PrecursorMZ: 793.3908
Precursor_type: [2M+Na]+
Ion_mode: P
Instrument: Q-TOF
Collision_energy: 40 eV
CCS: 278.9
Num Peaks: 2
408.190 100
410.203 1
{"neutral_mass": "385.2002", "formula": "C21H27N3O4", "precursor_ion": "C42H54N6NaO8+", "fragments": "408.190 C21H27N3NaO4+"}
